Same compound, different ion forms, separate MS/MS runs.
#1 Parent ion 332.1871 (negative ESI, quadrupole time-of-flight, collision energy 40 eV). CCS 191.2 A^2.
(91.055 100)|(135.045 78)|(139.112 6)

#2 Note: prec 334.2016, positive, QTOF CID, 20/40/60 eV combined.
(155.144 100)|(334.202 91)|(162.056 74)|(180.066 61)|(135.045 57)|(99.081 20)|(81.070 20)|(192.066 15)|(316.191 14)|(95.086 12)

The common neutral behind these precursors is 333.1944 from 332.1871 as [M-H]-, 333.1943 from 334.2016 as [M+H]+.
{"formula": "C19H27NO4", "fragments": "from the [M+H]+ precursor, 180.066 C9H10NO3+; 162.056 C9H8NO2+; 155.144 C10H19O+; 135.045 C8H7O2+; 99.081 C6H11O+", "smiles": "CC(C)(C)C1OCCCC1CNC(=O)Cc1cccc(C(=O)O)c1", "name": "3-({[(2-tert-butyloxan-3-yl)methyl]carbamoyl}methyl)benzoic acid"}
